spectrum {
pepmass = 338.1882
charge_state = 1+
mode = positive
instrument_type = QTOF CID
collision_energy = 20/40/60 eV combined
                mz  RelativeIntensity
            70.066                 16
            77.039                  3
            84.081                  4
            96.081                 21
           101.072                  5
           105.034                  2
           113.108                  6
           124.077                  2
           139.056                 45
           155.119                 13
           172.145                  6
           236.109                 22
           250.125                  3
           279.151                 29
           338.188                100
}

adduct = [M+H]+
fragments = 279.151 C15H20FN2O2+; 236.109 C13H15FNO2+; 139.056 C8H8FO+
formula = C17H24FN3O3
rdbe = 7
smiles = CNC(=O)CN1CCC(NC(=O)Cc2ccc(OC)c(F)c2)CC1
